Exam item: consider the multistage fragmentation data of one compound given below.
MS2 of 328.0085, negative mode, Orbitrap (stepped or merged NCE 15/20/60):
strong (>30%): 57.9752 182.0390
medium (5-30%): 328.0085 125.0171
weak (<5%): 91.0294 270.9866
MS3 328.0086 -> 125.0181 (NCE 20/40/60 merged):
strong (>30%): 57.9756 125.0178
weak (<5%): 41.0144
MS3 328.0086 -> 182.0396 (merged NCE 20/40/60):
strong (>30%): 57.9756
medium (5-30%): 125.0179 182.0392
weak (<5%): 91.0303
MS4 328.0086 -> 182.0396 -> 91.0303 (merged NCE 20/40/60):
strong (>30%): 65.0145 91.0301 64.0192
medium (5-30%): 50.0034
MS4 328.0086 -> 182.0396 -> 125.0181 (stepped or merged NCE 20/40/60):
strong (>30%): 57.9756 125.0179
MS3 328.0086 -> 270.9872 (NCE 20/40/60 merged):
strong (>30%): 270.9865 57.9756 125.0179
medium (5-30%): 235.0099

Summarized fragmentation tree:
C13H12Cl2N3OS- -(C8H7Cl2NO)-> C5H5N2S-
C13H12Cl2N3OS- -(C6H4Cl2)-> C7H8N3OS- -(C2H5NOS)-> C5H3N2-
C13H12Cl2N3OS- -(C6H4Cl2)-> C7H8N3OS- -(C2H3NO)-> C5H5N2S-
C13H12Cl2N3OS- -(C2H3NO)-> C11H9Cl2N2S-
Adduct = [M-H]-
Formula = C13H13Cl2N3OS
Smiles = CNC(=O)C1=C(C)NC(=S)NC1c1ccc(Cl)cc1Cl
